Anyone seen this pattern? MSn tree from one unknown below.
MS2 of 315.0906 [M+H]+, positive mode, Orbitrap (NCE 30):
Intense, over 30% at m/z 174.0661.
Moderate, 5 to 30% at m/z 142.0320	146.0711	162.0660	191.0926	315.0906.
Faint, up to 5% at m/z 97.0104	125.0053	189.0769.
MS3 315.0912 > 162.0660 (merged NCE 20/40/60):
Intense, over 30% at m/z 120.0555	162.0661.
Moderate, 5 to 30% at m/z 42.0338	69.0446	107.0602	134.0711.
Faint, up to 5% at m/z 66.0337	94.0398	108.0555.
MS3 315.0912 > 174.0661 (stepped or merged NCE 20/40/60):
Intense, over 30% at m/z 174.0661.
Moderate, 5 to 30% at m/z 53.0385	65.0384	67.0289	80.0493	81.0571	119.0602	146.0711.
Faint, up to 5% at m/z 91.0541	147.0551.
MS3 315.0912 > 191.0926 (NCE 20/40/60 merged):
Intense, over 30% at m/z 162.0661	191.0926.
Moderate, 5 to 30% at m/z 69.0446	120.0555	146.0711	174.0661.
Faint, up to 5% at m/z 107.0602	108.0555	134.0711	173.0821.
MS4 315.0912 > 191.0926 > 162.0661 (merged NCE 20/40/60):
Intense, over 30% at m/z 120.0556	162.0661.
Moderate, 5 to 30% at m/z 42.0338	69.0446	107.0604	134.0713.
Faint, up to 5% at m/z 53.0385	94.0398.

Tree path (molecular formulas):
C15H15N4O2S+ -(C7H7NOS)-> C8H8N3O+
C15H15N4O2S+ -(C6H7NOS)-> C9H8N3O+
C15H15N4O2S+ -(C6H4OS)-> C9H11N4O+ -(CH3N)-> C8H8N3O+
{"formula": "C15H14N4O2S", "smiles": "c1c[nH]n2c(=O)c3c(nc12)CCN(C(=O)Cc1cccs1)C3", "name": "7-[2-(2-thienyl)acetyl]-5,6,7,8-tetrahydropyrazolo[1,5-a]pyrido[4,3-d]pyrimidin-9(1H)-one"}
